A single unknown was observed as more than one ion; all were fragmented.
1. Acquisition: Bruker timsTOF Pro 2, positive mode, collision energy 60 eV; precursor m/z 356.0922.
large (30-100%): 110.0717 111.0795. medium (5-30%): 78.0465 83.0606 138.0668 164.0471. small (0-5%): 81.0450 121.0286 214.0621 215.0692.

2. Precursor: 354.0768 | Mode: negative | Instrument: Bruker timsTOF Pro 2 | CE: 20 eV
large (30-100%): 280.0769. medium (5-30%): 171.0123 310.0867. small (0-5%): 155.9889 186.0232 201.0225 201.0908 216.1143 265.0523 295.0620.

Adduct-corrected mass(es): 355.0849 from 356.0922 as [M+H]+; 355.0841 from 354.0768 as [M-H]-.
Question: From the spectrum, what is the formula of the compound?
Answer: C14H17N3O6S
Question: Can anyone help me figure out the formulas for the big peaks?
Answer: from the [M+H]+ precursor, 121.0286 C7H5O2+, 111.0795 C7H11O+, 110.0717 C5H8N3+, 83.0606 C4H7N2+, 81.0450 C4H5N2+
Question: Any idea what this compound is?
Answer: 5-[(1,5-dimethyl-1H-pyrazol-3-yl)sulfamoyl]-2,3-dimethoxybenzoic acid
Question: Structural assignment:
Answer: COc1cc(S(=O)(=O)Nc2cc(C)n(C)n2)cc(C(=O)O)c1OC
